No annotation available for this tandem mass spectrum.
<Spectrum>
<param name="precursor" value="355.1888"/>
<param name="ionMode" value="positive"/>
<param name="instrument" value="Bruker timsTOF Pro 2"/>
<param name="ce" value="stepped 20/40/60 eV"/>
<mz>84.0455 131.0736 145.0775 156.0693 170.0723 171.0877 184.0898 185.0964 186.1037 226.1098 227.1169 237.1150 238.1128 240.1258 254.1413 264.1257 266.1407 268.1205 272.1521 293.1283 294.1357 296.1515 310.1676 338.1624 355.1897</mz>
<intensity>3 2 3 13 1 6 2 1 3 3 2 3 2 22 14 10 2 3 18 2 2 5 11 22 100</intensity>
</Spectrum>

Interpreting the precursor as [M+H]+ gives M = 355.1888 - 1.0073, i.e. 354.1815 Da.
Tolerance 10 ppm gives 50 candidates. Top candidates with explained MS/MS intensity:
C16H27N4O3P -1.6 ppm, 94%
C18H22N6O2 +3.1 ppm, 100%
C10H26N8O4S +4.9 ppm, 95%
C15H28F2N2O3S +7.5 ppm, 95%
C18H22N6O2 was retained as the molecular formula: +3.1 ppm, RDBE 11, best fragment agreement.
Proposed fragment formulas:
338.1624 C18H20N5O2+, loss of ammonia (H3N)
310.1676 C17H20N5O+, loss of formamide (or NH3 + CO) (CH3NO)
296.1515 C16H18N5O+, loss of C2H5NO
272.1521 C14H18N5O+, loss of C4H5NO
264.1257 C15H14N5+, loss of C3H9NO2
254.1413 C14H16N5+, loss of C4H7NO2
240.1258 C13H14N5+, loss of C5H9NO2
Assign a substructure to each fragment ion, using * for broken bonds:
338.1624 *C(=O)CC1CN(c2nnc(-c3cn(C)c4ccccc34)n2C)CCO1
310.1676 *CC1CN(c2nnc(-c3cn(C)c4ccccc34)n2C)CCO1
296.1515 *C1CN(c2nnc(-c3cn(C)c4ccccc34)n2C)CCO1
272.1521 *OCCN(*)c1nnc(-c2cn(C)c3ccccc23)n1C
Conclusion: 2-{4-[4-methyl-5-(1-methyl-1H-indol-3-yl)-4H-1,2,4-triazol-3-yl]morpholin-2-yl}acetamide, C18H22N6O2, Cn1c(-c2cn(C)c3ccccc23)nnc1N1CCOC(CC(N)=O)C1.
